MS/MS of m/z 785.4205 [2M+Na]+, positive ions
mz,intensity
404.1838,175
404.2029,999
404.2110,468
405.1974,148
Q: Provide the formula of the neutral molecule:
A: C21H27N5O2
Q: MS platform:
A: Bruker timsTOF Pro 2
Q: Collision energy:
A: 40 eV
